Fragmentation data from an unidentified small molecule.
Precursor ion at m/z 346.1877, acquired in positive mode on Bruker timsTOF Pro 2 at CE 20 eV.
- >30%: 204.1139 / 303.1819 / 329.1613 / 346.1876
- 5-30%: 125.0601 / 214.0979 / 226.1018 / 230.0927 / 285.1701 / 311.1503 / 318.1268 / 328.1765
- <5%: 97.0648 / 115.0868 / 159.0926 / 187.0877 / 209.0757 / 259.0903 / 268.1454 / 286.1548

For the [M+H]+ case the neutral comes to 346.1877 - 1.0073 = 345.1804 Da.
Filtering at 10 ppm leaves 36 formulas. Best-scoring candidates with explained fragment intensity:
C17H23N5O3 +1.0 ppm, 93%
C10H29ClN7O2P -1.3 ppm, 85%
C14H24FN5O4 -2.3 ppm, 78%
The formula C17H23N5O3 best accounts for the observed fragments, at +1.0 ppm and RDBE 9.
Annotated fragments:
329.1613 C17H21N4O3+, loss of ammonia (H3N)
328.1765 C17H22N5O2+, loss of water (H2O)
311.1503 C17H19N4O2+, loss of H5NO
303.1819 C16H23N4O2+, loss of isocyanic acid (CHNO)
285.1701 C16H21N4O+, loss of CH3NO2
230.0927 C12H12N3O2+, loss of C5H12N2O
214.0979 C12H12N3O+, loss of C5H12N2O2
204.1139 C11H14N3O+, loss of C6H10N2O2
Note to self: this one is Cc1c(NC(=O)C(NC(N)=O)C(C)C)c(=O)n(-c2ccccc2)n1C, C17H23N5O3.
